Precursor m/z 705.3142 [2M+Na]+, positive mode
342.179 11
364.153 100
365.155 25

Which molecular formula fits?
C20H23NO4
Anyone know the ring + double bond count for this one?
10
Which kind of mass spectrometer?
Bruker timsTOF Pro 2
Collision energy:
60 eV
CCS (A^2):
287.1
